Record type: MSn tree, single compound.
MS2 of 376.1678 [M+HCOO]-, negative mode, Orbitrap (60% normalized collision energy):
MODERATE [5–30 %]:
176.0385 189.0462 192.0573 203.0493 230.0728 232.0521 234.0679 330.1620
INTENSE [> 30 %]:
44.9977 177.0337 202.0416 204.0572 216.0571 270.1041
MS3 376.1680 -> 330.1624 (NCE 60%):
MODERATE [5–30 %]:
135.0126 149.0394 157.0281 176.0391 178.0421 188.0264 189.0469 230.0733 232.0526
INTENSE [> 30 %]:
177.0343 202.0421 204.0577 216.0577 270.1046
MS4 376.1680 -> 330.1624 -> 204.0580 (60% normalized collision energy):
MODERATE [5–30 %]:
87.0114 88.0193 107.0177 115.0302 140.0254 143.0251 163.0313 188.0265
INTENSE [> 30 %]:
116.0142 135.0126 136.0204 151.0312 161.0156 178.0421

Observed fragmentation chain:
C19H23FN3O4- -(CH2O2)-> C18H21FN3O2- -(C8H14O)-> C10H7FN3O-
Formula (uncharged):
C18H22FN3O2
What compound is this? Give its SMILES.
O1CCC(Nc2ncnc3c(F)c(OC)ccc23)CC12CCCC2
